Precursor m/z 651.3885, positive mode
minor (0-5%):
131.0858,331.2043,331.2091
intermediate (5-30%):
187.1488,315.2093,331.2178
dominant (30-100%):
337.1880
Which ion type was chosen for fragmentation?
[2M+Na]+
Based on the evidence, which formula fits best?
C19H26N2O2
SMILES:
C(C)(C)Cc1ccc(C(NC(=O)C2CCC(=O)N2)C2CC2)cc1
Which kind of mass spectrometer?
Bruker timsTOF Pro 2
CE:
20/40/60 eV combined
CCS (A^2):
264.8
